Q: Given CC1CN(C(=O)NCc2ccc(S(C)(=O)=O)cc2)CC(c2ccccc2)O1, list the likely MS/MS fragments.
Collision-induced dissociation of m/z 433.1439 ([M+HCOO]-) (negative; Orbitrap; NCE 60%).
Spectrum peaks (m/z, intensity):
strong (>30%): 44.9980
medium (5-30%): 119.0504 [C8H7O-] 132.0820 [C9H10N-] 155.0176 [C7H7O2S-]
